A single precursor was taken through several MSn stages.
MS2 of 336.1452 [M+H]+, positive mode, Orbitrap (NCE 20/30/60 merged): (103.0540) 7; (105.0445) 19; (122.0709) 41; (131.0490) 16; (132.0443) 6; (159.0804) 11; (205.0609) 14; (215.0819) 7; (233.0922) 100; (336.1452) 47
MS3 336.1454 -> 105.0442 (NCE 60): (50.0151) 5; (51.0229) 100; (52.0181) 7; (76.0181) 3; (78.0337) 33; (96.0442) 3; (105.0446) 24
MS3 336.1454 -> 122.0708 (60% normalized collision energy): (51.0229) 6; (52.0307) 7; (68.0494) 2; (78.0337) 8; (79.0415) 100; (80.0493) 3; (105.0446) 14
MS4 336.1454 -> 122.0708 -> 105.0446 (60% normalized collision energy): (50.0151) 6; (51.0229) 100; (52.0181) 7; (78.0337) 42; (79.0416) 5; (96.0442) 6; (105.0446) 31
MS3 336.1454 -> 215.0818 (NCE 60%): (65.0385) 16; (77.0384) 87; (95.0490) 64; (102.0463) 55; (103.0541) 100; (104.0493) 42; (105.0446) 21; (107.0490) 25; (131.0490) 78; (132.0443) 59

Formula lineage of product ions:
C18H18N5O2+ -(C12H13N3O2)-> C6H5N2+
C18H18N5O2+ -(C12H10N2O2)-> C6H8N3+ -(H3N)-> C6H5N2+
C18H18N5O2+ -(C6H7N3)-> C12H11N2O2+
Question: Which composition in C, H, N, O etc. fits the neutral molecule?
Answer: C18H17N5O2
Question: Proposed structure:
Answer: CCOc1cccc(-c2cc(C(=O)NN=Cc3cccnc3)[nH]n2)c1
